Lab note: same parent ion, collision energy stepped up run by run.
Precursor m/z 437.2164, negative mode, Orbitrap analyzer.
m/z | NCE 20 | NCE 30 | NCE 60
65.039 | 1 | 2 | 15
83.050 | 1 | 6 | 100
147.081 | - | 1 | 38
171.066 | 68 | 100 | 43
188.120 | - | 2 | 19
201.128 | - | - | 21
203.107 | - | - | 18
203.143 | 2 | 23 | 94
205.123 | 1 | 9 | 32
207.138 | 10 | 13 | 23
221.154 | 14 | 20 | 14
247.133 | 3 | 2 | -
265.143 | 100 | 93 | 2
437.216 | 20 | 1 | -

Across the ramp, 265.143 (C15H21O4-) is the base peak at the low end and 83.050 (C5H7O-) at the high end.
{"adduct": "[M-H]-", "fragments": "265.143 C15H21O4-, 221.154 C14H21O2-, 207.138 C13H19O2-, 205.123 C13H17O2-, 203.143 C14H19O-, 203.107 C13H15O2-, 201.128 C14H17O-, 188.120 C13H16O-", "formula": "C23H34O8", "smiles": "CC(O)C(O)C=CC=CC(=O)OC1C=C(C(=O)O)C(O)(CO)C2(C)CCCC(C)(C)C12"}
